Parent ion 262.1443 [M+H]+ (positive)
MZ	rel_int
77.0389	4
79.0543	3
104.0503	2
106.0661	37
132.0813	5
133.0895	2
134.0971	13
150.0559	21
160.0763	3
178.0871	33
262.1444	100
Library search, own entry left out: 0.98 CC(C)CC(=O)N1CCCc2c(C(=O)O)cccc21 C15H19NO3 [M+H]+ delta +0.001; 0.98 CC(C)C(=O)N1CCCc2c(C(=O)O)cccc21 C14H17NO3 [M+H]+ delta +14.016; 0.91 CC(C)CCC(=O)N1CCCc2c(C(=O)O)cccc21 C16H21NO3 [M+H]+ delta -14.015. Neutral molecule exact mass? 261.1365. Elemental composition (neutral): C15H19NO3. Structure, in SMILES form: CCC(C)C(=O)N1CCCc2c(C(=O)O)cccc21. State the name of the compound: 1-(2-methylbutanoyl)-1,2,3,4-tetrahydroquinoline-5-carboxylic acid. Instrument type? Bruker timsTOF Pro 2. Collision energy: stepped 20/40/60 eV. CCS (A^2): 159.2.
